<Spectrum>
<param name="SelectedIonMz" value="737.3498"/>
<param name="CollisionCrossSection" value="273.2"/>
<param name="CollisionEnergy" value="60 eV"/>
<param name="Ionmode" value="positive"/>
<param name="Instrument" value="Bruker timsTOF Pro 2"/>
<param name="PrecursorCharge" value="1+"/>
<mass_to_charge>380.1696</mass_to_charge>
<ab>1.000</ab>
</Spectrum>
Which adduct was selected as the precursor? [2M+Na]+. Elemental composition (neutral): C18H23N5O3. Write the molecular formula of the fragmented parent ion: C36H46N10NaO6+. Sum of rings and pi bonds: 10.
